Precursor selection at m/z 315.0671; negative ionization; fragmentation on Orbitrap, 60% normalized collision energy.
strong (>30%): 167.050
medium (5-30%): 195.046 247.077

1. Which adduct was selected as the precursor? [M-H]-
2. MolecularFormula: C20H12O4
3. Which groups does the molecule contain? ester, benzene ring
4. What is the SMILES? c1cc2oc(=O)c(C(=O)Oc3ccccc3)cc2c2ccccc12
5. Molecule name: Phenyl 3-oxo-3H-benzo[f]chromene-2-carboxylate
